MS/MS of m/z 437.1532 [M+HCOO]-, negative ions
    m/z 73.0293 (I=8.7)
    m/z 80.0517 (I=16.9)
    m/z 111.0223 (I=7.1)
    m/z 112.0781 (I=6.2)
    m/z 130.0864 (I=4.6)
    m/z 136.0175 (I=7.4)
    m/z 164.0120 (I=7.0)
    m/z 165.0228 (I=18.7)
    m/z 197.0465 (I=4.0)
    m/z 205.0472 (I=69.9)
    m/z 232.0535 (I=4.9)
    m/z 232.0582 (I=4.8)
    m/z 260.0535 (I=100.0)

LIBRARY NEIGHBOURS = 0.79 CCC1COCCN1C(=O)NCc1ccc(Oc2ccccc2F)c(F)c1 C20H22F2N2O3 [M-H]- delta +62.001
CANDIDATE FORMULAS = C20H22F2N2O4 (+0.6 ppm), C14H24N4O9 (+1.7 ppm), C15H25F5N2O2S (-1.8 ppm), C20H26Cl2N4 (+3.9 ppm); 132 CHNOPSFCl formulas within 10 ppm
FORMULA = C20H22F2N2O4
FRAGMENTS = 260.0535 C14H8F2NO2-, 232.0582 C13H8F2NO-, 205.0472 C12H7F2O-, 112.0781 C6H10NO-, 73.0293 C3H5O2-
RDBE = 10
SMILES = COCC1CN(C(=O)NCc2ccc(Oc3ccccc3F)c(F)c2)CCO1
INSTRUMENT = Bruker timsTOF Pro 2
COLLISION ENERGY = 40 eV
CCS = 204.5
